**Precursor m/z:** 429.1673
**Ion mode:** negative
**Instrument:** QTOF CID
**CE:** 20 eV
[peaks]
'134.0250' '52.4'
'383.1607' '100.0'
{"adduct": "[M+HCOO]-", "candidate_formulas": "C21H24N2O5 (+1.5 ppm), C15H33N2O3PS2 (+5.4 ppm), C10H25F4N6O3P (+7.6 ppm); 95 CHNOPSFCl formulas within 10 ppm", "formula": "C21H24N2O5", "precursor_ion": "C22H25N2O7-", "fragments": "383.1607 C21H23N2O5-; 134.0250 C7H4NO2-", "neutral_losses": "CH2O2 (formic acid from the adduct) to 383.1607", "groups": "amide; methoxy; benzene ring", "smiles": "C(CCC(=O)NC(C)c1cc(OC)ccc1OC)n1c(=O)oc2ccccc21"}
